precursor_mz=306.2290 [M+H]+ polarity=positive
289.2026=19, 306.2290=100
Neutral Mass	305.2216
Candidate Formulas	C16H27N5O (+0.5 ppm), C16H35NS2 (+2.1 ppm), C14H32N3O2P (-4.9 ppm), C15H31NO5 (+4.9 ppm); 5 CHNOPSFCl formulas within 5 ppm
Formula	C16H27N5O
Fragments	289.2026 C16H25N4O+
Neutral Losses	H3N (ammonia) to 289.2026
Groups	methoxy; primary amine; piperidine; pyrrolidine; pyrimidine
Smiles	C1CC(C)CCN1c1cc(N2CC(OC)CC2CN)ncn1
Name	1-[(2S,4S)-4-methoxy-1-[6-(4-methylpiperidin-1-yl)pyrimidin-4-yl]pyrrolidin-2-yl]methanamine
Instrument	Orbitrap ID-X
Collision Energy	20% (normalized)
